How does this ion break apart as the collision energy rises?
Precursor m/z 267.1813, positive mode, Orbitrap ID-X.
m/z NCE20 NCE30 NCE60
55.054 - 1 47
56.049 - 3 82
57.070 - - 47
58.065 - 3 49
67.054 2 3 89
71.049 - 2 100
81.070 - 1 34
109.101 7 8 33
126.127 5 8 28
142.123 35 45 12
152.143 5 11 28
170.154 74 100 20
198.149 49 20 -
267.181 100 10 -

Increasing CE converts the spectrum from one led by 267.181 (C13H23N4O2+) to one led by 71.049 (C4H7O+).
Q: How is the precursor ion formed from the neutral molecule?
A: [M+H]+
Q: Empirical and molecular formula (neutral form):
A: C13H22N4O2
Q: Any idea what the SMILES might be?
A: n1(C(C)C(=O)N2CCCC2(CO)CCC)cncn1
